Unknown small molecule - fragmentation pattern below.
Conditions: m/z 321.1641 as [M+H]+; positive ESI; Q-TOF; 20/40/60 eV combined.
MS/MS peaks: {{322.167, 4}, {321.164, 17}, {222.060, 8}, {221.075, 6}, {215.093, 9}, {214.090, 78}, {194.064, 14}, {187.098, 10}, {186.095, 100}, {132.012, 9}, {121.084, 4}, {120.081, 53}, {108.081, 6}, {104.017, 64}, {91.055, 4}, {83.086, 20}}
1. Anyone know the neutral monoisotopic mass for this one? 320.1558
2. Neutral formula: C17H24N2O2S
3. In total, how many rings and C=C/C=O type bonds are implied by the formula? 7
4. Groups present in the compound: amide; thioether; benzene ring
5. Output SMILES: Cc1ccc(NC(=O)CSCC(=O)NC2CCCC2C)cc1
